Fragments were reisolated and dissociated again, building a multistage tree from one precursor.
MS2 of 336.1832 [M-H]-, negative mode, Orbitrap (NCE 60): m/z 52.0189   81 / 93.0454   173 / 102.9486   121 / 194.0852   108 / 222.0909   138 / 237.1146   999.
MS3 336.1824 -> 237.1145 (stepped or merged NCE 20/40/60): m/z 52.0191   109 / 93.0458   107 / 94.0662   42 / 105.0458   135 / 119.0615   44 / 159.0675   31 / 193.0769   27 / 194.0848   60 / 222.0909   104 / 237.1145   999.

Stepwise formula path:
C19H22N5O- -(C5H9NO)-> C14H13N4-
formula: C19H23N5O
name: N-BUTYL-2-{5,7-DIMETHYL-2-PHENYL-[1,2,4]TRIAZOLO[1,5-A]PYRIMIDIN-6-YL}ACETAMIDE
smiles: CCCCNC(=O)Cc1c(C)nc2nc(-c3ccccc3)nn2c1C
